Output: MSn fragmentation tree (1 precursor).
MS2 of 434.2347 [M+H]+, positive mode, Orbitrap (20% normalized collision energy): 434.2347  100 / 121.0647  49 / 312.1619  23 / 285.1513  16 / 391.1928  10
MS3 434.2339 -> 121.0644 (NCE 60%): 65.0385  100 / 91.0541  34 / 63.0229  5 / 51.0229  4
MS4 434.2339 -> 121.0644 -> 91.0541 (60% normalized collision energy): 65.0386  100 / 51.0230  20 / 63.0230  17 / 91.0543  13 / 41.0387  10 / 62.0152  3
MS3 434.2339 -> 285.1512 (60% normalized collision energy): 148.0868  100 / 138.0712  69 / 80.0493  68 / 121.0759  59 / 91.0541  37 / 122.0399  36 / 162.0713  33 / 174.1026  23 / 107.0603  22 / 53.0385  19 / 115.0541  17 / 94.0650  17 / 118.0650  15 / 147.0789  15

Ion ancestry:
C25H29FN5O+ -(C17H20FN5)-> C8H9O+ -(CH2O)-> C7H7+
C25H29FN5O+ -(C9H11NO)-> C16H18FN4+
formula	C25H28FN5O
name	1-(2-FLUOROPHENYL)-4-{6-[(2-METHOXYPHENYL)METHYL]-5H,6H,7H,8H-PYRIDO[4,3-D]PYRIMIDIN-2-YL}PIPERAZINE
smiles	COc1ccccc1CN1CCc2nc(N3CCN(c4ccccc4F)CC3)ncc2C1
